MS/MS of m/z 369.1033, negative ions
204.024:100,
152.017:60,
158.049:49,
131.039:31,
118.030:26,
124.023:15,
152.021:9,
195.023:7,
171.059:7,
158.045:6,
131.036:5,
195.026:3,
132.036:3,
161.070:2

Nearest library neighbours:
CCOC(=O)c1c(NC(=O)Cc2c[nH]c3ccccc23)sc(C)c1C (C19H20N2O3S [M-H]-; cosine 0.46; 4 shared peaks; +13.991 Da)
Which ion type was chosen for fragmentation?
[M-H]-
What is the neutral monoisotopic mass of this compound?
370.1100
Candidate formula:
C18H18N4O3S
Lost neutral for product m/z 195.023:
C10H10N2O
Structure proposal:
COc1cn(-c2ccccc2)nc1C(=O)Nc1sc(C)c(C)c1C(N)=O
Can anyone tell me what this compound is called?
N-(3-carbamoyl-4,5-dimethylthiophen-2-yl)-4-methoxy-1-phenyl-1H-pyrazole-3-carboxamide
Instrument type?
Bruker timsTOF Pro 2
Which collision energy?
60 eV
CCS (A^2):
193.8
